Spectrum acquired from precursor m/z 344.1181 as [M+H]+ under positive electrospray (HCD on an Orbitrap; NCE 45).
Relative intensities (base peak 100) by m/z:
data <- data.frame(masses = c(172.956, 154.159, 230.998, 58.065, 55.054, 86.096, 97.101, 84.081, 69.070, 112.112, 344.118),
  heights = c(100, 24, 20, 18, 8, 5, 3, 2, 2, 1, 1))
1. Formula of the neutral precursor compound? C17H23Cl2NO2
2. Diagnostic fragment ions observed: 84.081 = tetrahydropyridinium (piperidine type)
3. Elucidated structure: CC(CN1C(C)CCCC1C)OC(=O)c1ccc(Cl)cc1Cl
